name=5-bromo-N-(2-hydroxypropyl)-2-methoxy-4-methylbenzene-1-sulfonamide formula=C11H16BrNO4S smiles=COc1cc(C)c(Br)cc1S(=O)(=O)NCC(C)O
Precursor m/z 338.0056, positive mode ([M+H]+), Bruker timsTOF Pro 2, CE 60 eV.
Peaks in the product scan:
77.039 24% <C6H5+>; 89.039 60% <C7H5+>
90.046 100% <C7H6+>; 91.054 46% <C7H7+>
92.062 18% <C7H8+>; 107.051 4%
108.057 10%; 155.957 9% <C6H5Br+>
168.965 26% <C7H6Br+>; 182.945 4% <C7H4BrO+>
183.953 7% <C7H5BrO+>; 184.942 5%
CCS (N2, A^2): 164.6
